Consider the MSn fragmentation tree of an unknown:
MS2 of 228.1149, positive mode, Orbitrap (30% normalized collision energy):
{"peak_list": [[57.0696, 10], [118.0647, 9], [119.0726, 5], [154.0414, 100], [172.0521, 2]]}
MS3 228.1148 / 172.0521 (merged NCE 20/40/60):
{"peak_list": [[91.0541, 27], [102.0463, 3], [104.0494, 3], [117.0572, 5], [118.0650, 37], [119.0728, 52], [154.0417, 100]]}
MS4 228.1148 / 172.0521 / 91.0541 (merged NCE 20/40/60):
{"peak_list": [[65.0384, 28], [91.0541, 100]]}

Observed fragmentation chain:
C12H19ClNO+, minus C4H8 gives C8H11ClNO+, minus CH4ClNO gives C7H7+
- In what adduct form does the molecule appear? [M+H]+
- Identify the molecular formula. C12H18ClNO
- Structure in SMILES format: CC(C)(C)NCC(O)c1ccccc1Cl
